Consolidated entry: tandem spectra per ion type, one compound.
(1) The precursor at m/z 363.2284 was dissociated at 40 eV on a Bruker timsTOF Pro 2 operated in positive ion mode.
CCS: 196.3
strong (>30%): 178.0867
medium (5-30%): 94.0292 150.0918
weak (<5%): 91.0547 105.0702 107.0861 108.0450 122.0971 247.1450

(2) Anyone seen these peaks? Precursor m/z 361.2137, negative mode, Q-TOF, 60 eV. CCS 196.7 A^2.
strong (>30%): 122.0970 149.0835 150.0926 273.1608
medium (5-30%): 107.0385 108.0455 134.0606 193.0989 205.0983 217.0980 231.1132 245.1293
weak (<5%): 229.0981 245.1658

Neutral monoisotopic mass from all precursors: 362.2211 from 363.2284 as [M+H]+; 362.2210 from 361.2137 as [M-H]-.
1. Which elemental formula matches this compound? C20H30N2O4
2. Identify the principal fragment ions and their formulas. from the [M-H]- precursor, 273.1608 C16H21N2O2-; 205.0983 C11H13N2O2-; 150.0926 C9H12NO-; 122.0970 C8H12N-; 108.0455 C6H6NO-
3. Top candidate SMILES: CC(C)Cc1cc(C(=O)N2CCCC2C2COCCC2(C)O)cc(O)n1
